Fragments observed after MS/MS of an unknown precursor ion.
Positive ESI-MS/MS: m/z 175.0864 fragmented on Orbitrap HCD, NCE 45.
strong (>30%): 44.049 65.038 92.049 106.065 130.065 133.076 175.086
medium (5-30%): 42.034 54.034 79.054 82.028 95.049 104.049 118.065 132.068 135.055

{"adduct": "[M+H]+", "precursor_ion": "C10H11N2O+", "formula": "C10H10N2O", "rdbe": "7", "groups": "lactam, benzene ring", "name": "edaravone", "smiles": "CC1=NN(c2ccccc2)C(=O)C1", "reported_from": "Homo sapiens"}
